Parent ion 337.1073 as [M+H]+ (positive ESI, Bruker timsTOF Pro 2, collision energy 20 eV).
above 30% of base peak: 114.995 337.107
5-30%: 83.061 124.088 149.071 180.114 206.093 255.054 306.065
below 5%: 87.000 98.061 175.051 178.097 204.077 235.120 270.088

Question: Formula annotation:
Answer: C15H17ClN4O3
Question: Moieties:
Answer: amide; lactam; furan; imidazole; aryl chloride
Question: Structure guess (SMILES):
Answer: CN1C(=O)CC(C(=O)NCc2ccc(Cl)o2)C1c1nccn1C
